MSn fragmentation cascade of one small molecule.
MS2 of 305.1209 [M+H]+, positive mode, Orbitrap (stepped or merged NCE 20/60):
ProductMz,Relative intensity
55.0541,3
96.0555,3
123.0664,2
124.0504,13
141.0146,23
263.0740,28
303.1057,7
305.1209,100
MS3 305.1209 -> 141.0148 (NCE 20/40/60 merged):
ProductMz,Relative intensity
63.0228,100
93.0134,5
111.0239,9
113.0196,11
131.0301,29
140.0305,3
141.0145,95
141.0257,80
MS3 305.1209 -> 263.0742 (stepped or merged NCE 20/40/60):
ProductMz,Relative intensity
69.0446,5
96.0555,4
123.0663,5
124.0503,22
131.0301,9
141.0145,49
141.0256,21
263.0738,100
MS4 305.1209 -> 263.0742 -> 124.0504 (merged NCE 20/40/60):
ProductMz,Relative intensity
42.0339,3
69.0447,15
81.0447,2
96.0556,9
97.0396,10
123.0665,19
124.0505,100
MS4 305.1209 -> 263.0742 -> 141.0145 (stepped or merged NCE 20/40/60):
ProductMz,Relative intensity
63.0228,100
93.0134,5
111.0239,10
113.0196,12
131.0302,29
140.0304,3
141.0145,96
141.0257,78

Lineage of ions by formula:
C15H15F2N4O+ -(C8H12N4)-> C7H3F2O+
C15H15F2N4O+ -(C3H6)-> C12H9F2N4O+ -(C7H3F2N)-> C5H6N3O+
C15H15F2N4O+ -(C3H6)-> C12H9F2N4O+ -(C5H6N4)-> C7H3F2O+
Question: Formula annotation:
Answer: C15H14F2N4O
Question: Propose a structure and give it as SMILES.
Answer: O=C(Nc1cnc(N2CCCC2)nc1)c1cc(F)cc(F)c1
Question: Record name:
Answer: 3,5-DIFLUORO-N-[2-(PYRROLIDIN-1-YL)PYRIMIDIN-5-YL]BENZAMIDE
